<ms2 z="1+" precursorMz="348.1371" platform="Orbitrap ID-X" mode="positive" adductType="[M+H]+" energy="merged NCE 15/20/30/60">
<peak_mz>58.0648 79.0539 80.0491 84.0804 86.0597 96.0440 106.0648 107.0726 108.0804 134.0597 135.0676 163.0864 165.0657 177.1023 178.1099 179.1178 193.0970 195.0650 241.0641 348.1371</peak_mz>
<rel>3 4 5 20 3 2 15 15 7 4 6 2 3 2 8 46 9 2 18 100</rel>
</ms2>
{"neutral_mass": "347.1304", "precursor_ion": "C17H22N3O3S+", "fragments": "241.0641 C10H13N2O3S+; 179.1178 C10H15N2O+; 107.0726 C7H9N+; 106.0648 C7H8N+; 84.0804 C5H10N+", "formula": "C17H21N3O3S", "rdbe": "9", "groups": "lactam; aniline nitrogen; sulfonamide; benzene ring", "name": "2-ETHYL-N-(3-METHYLPHENYL)-1-OXO-1H,2H,3H,4H,5H-PYRROLO[1,2-A][1,4]DIAZEPINE-8-SULFONAMIDE", "smiles": "c1(S(=O)(=O)Nc2cccc(C)c2)cc2n(c1)CCCN(CC)C2=O"}
